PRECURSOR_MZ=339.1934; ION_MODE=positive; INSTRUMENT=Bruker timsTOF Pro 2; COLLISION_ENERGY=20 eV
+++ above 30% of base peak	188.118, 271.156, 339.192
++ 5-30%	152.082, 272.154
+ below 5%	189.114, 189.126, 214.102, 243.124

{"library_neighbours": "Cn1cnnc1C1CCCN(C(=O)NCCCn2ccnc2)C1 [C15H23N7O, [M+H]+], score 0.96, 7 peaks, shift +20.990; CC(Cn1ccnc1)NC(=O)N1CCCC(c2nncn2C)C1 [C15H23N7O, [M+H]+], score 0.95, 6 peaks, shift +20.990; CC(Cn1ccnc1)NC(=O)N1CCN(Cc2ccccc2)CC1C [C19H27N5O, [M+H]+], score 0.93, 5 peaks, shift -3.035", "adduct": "[M+H]+", "candidate_formulas": "C18H22N6O (+1.8 ppm), C17H27ClN4O (-3.6 ppm), C17H29F3OS (-8.9 ppm); 36 CHNOPSFCl formulas within 10 ppm", "formula": "C18H22N6O", "fragments": "152.082 C7H10N3O+", "name": "1-[3-(1H-imidazol-1-yl)propyl]-3-[1-methyl-3-(2-methylphenyl)-1H-pyrazol-5-yl]urea", "smiles": "Cc1ccccc1-c1cc(NC(=O)NCCCn2ccnc2)n(C)n1"}
